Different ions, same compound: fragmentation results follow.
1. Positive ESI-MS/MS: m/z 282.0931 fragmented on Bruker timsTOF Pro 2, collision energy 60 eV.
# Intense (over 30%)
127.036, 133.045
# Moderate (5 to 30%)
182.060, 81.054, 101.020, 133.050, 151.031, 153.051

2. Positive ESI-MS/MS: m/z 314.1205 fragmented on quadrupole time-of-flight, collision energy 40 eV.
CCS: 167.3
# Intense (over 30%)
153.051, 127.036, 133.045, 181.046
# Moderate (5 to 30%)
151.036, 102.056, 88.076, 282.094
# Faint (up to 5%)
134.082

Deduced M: 313.1120 from 282.0931 as [M+H-CH3OH]+; 313.1132 from 314.1205 as [M+H]+.
Formula: C15H17F2NO4
Fragments: from the [M+H-CH3OH]+ precursor, 153.051 C9H7F2+; 133.050 C8H7NO+; 133.045 C9H6F+; 127.036 C7H5F2+
Smiles: COCCN(CC(=O)O)C(=O)C1CC1c1c(F)cccc1F
